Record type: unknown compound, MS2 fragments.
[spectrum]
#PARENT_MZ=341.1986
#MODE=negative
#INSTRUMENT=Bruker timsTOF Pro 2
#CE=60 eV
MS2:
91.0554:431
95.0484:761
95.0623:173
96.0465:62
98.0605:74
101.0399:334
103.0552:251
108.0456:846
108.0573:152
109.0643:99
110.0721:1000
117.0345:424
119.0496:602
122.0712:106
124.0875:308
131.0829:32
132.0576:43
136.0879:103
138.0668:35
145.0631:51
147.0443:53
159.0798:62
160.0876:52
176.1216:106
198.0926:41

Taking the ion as [M-H]-, the neutral mass is 341.1986 + 1.0073 = 342.2059 Da.
formula_candidates=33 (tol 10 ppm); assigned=C19H26N4O2; error=+0.9 ppm; rdbe=9
Identify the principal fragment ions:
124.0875 C6H10N3-, loss of C13H15NO2
119.0496 C8H7O-, loss of C11H18N4O
110.0721 C5H8N3-, loss of C14H17NO2
108.0573 C5H6N3-, loss of C14H19NO2
108.0456 C6H6NO-, loss of C13H19N3O
103.0552 C8H7-, loss of C11H18N4O2
101.0399 C8H5-, loss of C11H20N4O2
95.0623 C5H7N2-, loss of C14H18N2O2
91.0554 C7H7-, loss of C12H18N4O2
Cleaved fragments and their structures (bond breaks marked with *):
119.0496 *C(O)Cc1ccccc1
110.0721 *N(*)c1cc(C)nn1C
108.0573 *N(*)c1cc(C)nn1C
103.0552 *C(*)Cc1ccccc1
With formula C19H26N4O2, the structure that explains the spectrum is Cc1cc(N2CCCC(NC(=O)C(O)Cc3ccccc3)C2)n(C)n1.
